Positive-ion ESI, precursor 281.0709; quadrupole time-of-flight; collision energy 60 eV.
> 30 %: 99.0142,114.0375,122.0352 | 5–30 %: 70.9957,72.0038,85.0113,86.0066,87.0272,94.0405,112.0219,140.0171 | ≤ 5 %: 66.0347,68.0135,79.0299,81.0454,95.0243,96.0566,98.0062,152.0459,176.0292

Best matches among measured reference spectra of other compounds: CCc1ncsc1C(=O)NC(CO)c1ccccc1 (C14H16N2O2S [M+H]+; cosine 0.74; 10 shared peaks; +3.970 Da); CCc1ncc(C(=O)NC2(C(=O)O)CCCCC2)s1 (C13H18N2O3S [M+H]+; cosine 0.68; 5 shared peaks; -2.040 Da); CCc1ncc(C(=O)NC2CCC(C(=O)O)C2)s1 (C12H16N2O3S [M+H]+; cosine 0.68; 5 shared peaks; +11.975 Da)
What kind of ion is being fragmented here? [M+H]+
What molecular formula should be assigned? C11H12N4O3S
What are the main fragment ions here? 122.0352 C5H4N3O+; 114.0375 C5H8NS+; 99.0142 C4H5NS+
Candidate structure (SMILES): CCc1ncsc1C(=O)Nc1ccn(CC(=O)O)n1
